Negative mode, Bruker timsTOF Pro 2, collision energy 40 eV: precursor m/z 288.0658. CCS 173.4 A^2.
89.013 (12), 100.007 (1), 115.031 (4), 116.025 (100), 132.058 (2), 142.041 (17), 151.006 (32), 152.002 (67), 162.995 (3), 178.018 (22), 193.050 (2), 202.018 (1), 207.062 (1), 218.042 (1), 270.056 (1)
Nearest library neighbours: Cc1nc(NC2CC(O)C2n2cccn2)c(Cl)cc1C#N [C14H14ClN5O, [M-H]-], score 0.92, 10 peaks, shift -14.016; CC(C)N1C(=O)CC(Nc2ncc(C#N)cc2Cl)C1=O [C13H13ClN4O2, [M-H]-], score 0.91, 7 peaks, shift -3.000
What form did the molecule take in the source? [M-H]-
Composition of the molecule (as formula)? C13H12ClN5O
SMILES: N#Cc1cnc(NC2CC(O)C2n2cccn2)c(Cl)c1
